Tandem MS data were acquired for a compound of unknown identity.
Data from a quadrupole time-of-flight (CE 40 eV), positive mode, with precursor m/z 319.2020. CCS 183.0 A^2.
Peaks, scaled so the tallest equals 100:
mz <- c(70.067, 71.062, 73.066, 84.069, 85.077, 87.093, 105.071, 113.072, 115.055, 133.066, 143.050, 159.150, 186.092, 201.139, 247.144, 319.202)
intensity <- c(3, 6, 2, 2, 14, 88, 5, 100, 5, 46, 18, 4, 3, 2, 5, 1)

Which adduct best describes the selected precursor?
[M+H]+
Elemental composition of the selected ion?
C18H27N2O3+
Propose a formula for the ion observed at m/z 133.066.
C9H9O+
What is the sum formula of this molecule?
C18H26N2O3
Assigned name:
2-[4-(1-hydroxy-2-methylpropan-2-yl)piperazine-1-carbonyl]-2,3-dihydro-1H-inden-2-ol
Give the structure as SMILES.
CC(C)(CO)N1CCN(C(=O)C2(O)Cc3ccccc3C2)CC1
